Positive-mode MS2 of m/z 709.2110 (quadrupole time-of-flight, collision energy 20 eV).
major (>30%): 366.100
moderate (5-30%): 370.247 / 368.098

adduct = [2M+Na]+
formula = C16H17N5O2S
